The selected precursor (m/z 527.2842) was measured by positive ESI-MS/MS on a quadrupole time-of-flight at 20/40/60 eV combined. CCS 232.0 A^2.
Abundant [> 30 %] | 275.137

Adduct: [2M+Na]+
Formula: C13H20N2O3
Fragments: 275.137 C13H20N2NaO3+
